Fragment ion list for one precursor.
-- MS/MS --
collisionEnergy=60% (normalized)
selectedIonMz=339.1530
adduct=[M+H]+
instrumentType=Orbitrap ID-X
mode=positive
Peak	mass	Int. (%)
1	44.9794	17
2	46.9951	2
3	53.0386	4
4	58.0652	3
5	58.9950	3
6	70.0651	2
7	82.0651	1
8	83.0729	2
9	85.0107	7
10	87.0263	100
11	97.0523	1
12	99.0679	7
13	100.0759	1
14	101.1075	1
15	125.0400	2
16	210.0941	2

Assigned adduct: [M+H]+. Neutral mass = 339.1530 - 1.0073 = 338.1457 Da.
Within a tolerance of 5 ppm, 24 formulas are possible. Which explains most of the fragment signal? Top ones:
C12H24ClFN6S +0.4 ppm, 94%
C20H22N2OS +1.3 ppm, 99%
C17H23FN2O2S -2.1 ppm, 100%
C10H20F2N8OS +2.5 ppm, 100%
C12H26N4O3S2 +3.2 ppm, 98%
Fragments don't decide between C17H23FN2O2S and C10H20F2N8OS here. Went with C17H23FN2O2S (-2.1 ppm, RDBE 7).
Assign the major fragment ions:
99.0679 C5H9NO+, loss of C12H15FNOS
87.0263 C4H7S+, loss of C13H17FN2O2
85.0107 C4H5S+, loss of C13H19FN2O2
58.9950 C2H3S+, loss of C15H21FN2O2
53.0386 C4H5+, loss of C13H19FN2O2S
44.9794 CHS+, loss of C16H23FN2O2
Bond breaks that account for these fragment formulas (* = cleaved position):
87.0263 *C1CCSC1
85.0107 *C1CCSC1
Candidate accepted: c1ccc(OCC(=O)N2CCCN(C3CCSC3)CC2)c(F)c1, C17H23FN2O2S.
